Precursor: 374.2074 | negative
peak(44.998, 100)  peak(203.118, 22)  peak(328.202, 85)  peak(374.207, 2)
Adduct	[M+HCOO]-
Formula	C19H27N3O2
Precursor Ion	C20H28N3O4-
Fragments	328.202 C19H26N3O2-
Smiles	O=C(Nc1cccc(C(=O)N2CCCCC2)c1)NC1CCCCC1
Instrument	Orbitrap ID-X
Collision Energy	NCE 20%
